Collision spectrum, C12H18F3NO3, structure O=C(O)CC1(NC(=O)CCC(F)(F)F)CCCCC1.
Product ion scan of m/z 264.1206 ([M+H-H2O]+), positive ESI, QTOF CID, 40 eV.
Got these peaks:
67.0541 94
77.0201 41
77.0375 38
79.0545 138
81.0341 90
81.0715 37
93.0691 52
95.0859 539
98.0966 999
105.0699 28
123.0807 947
125.0208 101
